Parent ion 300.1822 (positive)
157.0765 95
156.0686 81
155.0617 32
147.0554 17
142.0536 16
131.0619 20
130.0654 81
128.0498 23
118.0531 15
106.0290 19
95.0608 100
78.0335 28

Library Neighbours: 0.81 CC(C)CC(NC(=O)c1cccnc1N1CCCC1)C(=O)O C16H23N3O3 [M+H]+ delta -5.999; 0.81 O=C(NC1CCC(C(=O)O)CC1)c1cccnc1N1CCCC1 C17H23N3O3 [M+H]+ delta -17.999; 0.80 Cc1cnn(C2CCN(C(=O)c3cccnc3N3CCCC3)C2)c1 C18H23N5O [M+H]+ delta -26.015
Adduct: [M+H]+
Neutral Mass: 299.1746
Candidate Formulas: C16H21N5O (+1.0 ppm), C15H26ClN3O (-5.1 ppm), C11H27FN3O3P (-8.3 ppm), C12H27ClFN3O2 (-8.9 ppm); 16 CHNOPSFCl formulas within 10 ppm
Formula: C16H21N5O
Groups: amide, pyridine, pyrrolidine, pyrazole
Smiles: n1(C)cc(CN(C)C(=O)c2cccnc2N2CCCC2)cn1
Name: N-methyl-N-[(1-methyl-1H-pyrazol-4-yl)methyl]-2-(pyrrolidin-1-yl)pyridine-3-carboxamide
Instrument: Bruker timsTOF Pro 2
Collision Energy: 60 eV
Ccs: 168.4
